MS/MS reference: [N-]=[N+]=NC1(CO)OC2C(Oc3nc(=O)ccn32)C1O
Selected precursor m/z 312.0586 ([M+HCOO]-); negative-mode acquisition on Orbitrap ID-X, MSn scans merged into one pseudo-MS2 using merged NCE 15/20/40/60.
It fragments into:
Faint, below 5%: [41.0031 97.0406]
Moderate, 5-30%: [44.9978 68.0140 82.0297 87.0086 110.0247 112.0039 137.0356 266.0521]
Intense, above 30% of base peak: [41.9983 95.0249 111.0198 125.0355 153.0304 181.0251]
